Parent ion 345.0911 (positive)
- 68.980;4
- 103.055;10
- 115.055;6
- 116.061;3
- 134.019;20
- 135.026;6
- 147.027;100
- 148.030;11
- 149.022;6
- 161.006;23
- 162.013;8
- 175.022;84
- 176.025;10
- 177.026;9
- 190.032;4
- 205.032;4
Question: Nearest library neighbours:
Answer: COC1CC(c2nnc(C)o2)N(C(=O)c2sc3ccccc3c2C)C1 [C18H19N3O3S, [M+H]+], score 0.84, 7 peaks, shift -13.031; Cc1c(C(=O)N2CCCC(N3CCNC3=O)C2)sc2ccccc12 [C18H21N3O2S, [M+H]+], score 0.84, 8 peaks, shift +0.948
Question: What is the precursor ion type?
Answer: [M+H]+
Question: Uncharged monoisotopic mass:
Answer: 344.0831
Question: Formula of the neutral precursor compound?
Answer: C17H16N2O4S
Question: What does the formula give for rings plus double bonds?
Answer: 11
Question: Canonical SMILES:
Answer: COC(=O)c1sc2ccccc2c1CNC(=O)Cc1cc(C)on1
Question: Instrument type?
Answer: Bruker timsTOF Pro 2
Question: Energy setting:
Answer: 60 eV
Question: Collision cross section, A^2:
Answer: 176.6
